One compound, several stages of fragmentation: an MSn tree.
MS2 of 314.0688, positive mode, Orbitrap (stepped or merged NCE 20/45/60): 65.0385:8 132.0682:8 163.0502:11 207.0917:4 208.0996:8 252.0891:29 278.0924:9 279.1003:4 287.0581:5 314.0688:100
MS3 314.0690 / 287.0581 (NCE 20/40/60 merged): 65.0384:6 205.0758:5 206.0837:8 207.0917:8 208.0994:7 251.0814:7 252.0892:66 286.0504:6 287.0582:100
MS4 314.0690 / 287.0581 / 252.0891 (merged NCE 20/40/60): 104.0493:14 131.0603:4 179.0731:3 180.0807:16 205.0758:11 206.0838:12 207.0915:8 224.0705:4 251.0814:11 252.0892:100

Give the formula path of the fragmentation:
C16H13ClN3O2+, minus CHN gives C15H12ClN2O2+, minus Cl gives C15H12N2O2+
ADDUCT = [M+H]+
FORMULA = C16H12ClN3O2
CLASS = Organoheterocyclic compounds > Azoles > Pyrazoles
SMILES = Nc1c(-c2ccc(Cl)cc2)cnn1-c1ccc(C(=O)O)cc1
